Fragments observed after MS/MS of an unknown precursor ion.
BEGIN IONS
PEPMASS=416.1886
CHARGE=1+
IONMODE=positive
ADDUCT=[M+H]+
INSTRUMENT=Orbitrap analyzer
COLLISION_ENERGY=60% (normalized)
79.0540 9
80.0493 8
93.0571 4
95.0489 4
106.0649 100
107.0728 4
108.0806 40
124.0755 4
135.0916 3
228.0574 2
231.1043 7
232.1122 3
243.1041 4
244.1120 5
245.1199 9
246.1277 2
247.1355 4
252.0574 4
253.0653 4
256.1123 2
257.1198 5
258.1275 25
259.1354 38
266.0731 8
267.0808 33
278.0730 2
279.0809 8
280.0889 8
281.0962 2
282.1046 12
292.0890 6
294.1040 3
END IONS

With [M+H]+ as the ion type, we get M = 416.1886 - 1.0073 = 415.1813.
Of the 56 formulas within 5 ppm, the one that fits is C26H26ClN3 (-0.5 ppm, RDBE 15).
The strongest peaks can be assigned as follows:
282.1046 C18H17ClN+, loss of C8H10N2
267.0808 C17H14ClN+, loss of C9H13N2
259.1354 C19H17N+, loss of C7H10ClN2
258.1275 C19H16N+, loss of C7H11ClN2
108.0806 C7H10N+, loss of C19H17ClN2
106.0649 C7H8N+, loss of C19H19ClN2
79.0540 C6H7+, loss of C20H20ClN3
Substructures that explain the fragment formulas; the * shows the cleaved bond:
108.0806 *Cc1cncc(C)c1
106.0649 *Cc1cncc(C)c1
Chemical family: Organoheterocyclic compounds > Benzocycloheptapyridines
Best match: Rupatadine (C26H26ClN3), SMILES c1(CN2CCC(=C3c4ccc(Cl)cc4CCc4cccnc43)CC2)cncc(C)c1
